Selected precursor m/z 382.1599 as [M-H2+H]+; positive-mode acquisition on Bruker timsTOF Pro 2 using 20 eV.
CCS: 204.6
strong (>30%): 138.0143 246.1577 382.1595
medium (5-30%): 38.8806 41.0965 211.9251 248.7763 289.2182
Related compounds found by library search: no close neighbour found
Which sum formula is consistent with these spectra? C21H25N3O2S
Which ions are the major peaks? 246.1577 C14H20N3O+
What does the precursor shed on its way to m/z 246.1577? C7H4OS
Which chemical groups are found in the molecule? amide, lactam, tertiary amine, benzene ring, piperazine, thiophene
Connectivity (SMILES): O=C(CCc1ccsc1)N1CCN(C2CCN(c3ccccc3)C2=O)CC1
